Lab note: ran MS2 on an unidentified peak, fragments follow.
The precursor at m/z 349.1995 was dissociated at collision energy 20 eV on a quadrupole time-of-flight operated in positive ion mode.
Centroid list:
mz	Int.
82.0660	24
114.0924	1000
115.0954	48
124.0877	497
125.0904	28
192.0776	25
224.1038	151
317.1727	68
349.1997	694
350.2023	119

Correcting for [M+H]+, the parent compound comes out at 349.1995 - 1.0073 = 348.1922 Da.
Taking C16H24N6O3 from the 38 candidates at 10 ppm (+3.5 ppm error, RDBE 8).
Fragment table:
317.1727 C15H21N6O2+, loss of methanol (CH4O)
224.1038 C10H14N3O3+, loss of C6H11N3
124.0877 C6H10N3+, loss of C10H15N3O3
114.0924 C6H12NO+, loss of C10H13N5O2
Substructures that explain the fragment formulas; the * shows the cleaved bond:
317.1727 *C1CCN(Cc2nc(C(=O)NCc3nn(CC)nc3C)co2)C1
224.1038 *NC(=O)c1coc(CN2CCC(OC)C2)n1
124.0877 *Cc1nn(CC)nc1C
114.0924 *CN1CCC(OC)C1
Taken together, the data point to CCn1nc(C)c(CNC(=O)c2coc(CN3CCC(OC)C3)n2)n1 (C16H24N6O3).
